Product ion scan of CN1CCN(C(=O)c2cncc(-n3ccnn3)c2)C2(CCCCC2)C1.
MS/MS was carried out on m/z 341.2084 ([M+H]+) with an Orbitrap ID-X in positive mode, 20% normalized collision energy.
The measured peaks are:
strong (>30%): 126.128 [C8H16N+] 188.082 [C10H10N3O+] 341.209 [C18H25N6O+]
medium (5-30%): 95.085 [C7H11+] 202.098 [C11H12N3O+] 216.088 [C10H10N5O+] 219.124 247.131 [C11H15N6O+]
weak (<5%): 145.040 [C8H5N2O+] 313.203
